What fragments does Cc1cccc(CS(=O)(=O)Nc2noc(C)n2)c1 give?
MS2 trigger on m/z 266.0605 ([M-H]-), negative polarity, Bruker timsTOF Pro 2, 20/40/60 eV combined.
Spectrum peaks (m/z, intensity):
BIG PEAKS: 63.964, 97.029, 169.033, 209.039, 266.060 | MID-SIZE PEAKS: 103.968
